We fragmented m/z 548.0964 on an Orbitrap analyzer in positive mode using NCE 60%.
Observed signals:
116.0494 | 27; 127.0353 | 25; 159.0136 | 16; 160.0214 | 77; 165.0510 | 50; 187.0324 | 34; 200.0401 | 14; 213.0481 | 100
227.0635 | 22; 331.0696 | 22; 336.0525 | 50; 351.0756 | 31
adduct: [M+H]+
formula: C23H20F2N5O5PS
smiles: CC(c1nc(-c2ccc(C#N)cc2)cs1)C(Cn1cncn1)(OCOP(=O)(O)O)c1ccc(F)cc1F
name: Fosravuconazole
